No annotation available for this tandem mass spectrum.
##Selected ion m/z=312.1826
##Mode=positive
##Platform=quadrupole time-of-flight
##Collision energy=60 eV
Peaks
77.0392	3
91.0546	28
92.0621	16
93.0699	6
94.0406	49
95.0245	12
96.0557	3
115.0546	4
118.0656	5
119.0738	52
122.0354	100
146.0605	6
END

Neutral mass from [M+H]+: 312.1826 - 1.0073 = 311.1753 Da.
Neutral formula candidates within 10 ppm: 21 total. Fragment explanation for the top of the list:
C14H22FN5O2 -1.4 ppm, 100%
C17H21N5O +2.3 ppm, 100%
C15H26N3O2P -3.0 ppm, 100%
C16H26ClN3O -3.6 ppm, 97%
C14H25N5OS -8.5 ppm, 100%
Candidate C17H21N5O preferred (+2.3 ppm, RDBE 10); candidates such as C14H22FN5O2 achieve the same coverage only with more heteroatom kinds.
The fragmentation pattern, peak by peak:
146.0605 C9H8NO+, loss of C8H14N4
122.0354 C5H4N3O+, loss of C12H18N2
119.0738 C8H9N+, loss of C9H13N4O
94.0406 C4H4N3+, loss of C13H18N2O
93.0699 C7H9+, loss of C10H13N5O
92.0621 C7H8+, loss of C10H14N5O
91.0546 C7H7+, loss of C10H15N5O; benzyl/tropylium
Formula C17H21N5O - structure Nc1ncncc1C(=O)NCc1ccc(CN2CCCC2)cc1.
